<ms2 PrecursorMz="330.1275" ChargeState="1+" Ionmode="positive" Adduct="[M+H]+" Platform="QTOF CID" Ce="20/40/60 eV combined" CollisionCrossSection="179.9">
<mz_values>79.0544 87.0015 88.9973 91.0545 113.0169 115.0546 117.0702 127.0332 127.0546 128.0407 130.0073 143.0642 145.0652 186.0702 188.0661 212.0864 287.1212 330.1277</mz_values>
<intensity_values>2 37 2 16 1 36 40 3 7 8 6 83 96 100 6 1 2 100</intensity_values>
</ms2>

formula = C17H19N3O2S
rdbe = 10
groups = amide, benzene ring, furan
smiles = n1nsc(C(=O)NC(C)c2cc3ccccc3o2)c1C(C)(C)C
